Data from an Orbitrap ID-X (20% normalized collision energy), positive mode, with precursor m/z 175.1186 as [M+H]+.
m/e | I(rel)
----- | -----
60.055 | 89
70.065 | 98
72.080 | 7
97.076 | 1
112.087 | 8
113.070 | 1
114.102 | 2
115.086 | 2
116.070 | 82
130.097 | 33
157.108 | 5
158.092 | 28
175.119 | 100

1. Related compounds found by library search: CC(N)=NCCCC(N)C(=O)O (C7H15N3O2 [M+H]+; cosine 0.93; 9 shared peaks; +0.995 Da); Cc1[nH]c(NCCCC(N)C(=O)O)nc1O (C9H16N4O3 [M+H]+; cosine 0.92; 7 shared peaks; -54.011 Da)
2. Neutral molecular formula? C6H14N4O2
3. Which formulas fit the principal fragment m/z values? 158.092 C6H12N3O2+, 130.097 C5H12N3O+, 116.070 C5H10NO2+, 70.065 C4H8N+, 60.055 CH6N3+
4. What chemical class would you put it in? Carboxylic acids and derivatives / Amino acids, peptides, and analogues
5. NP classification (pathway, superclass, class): Amino acids and Peptides / Small peptides / Aminoacids
6. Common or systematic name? Arginine
7. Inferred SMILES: NC(N)=NCCCC(N)C(=O)O
8. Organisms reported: Caenorhabditis elegans, Streptomyces clavuligerus and 22 more
